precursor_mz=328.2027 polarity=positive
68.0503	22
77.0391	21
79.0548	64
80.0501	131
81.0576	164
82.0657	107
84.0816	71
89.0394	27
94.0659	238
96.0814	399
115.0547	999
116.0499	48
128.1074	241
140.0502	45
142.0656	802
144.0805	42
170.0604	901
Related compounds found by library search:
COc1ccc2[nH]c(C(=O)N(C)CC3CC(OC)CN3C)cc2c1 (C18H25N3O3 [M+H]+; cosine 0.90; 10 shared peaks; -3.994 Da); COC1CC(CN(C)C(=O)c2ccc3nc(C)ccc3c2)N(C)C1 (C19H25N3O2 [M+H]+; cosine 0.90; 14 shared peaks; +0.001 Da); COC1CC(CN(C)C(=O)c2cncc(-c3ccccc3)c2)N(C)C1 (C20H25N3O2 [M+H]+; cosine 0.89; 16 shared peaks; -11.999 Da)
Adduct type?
[M+H]+
Candidate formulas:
C19H25N3O2 (+2.3 ppm), C15H31ClFNO3 (-6.8 ppm), C14H23F2N7 (-8.8 ppm), C13H30ClN3O4 (+9.0 ppm), C12H30N3O5P (+9.5 ppm); 27 CHNOPSFCl formulas within 10 ppm
What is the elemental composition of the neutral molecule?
C19H25N3O2
What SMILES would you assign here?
N(C)(CC1CC(OC)CN1C)C(=O)Cc1cnc2ccccc2c1
Which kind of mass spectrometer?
Bruker timsTOF Pro 2
Collision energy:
60 eV
Collision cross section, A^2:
179.2
